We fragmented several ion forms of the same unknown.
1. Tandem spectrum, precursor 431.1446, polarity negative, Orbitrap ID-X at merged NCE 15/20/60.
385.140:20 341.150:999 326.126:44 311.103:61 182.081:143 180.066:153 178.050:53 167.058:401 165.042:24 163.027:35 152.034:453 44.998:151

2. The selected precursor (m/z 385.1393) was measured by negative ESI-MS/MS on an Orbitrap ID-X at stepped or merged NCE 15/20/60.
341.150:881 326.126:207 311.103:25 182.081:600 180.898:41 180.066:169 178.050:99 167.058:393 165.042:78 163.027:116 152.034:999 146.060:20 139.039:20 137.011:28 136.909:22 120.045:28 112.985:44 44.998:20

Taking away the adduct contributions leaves 386.1464 from 431.1446 as [M+HCOO]-; 386.1466 from 385.1393 as [M-H]-.
1. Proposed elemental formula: C20H22N2O6
2. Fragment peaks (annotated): from the [M-H]- precursor, 341.150 C19H21N2O4-; 326.126 C18H18N2O4-; 182.081 C9H12NO3-; 180.066 C9H10NO3-; 167.058 C8H9NO3-
3. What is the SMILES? C1(=O)OC(CNC(=O)c2ccccc2)CN1c1cc(OC)c(OC)c(OC)c1
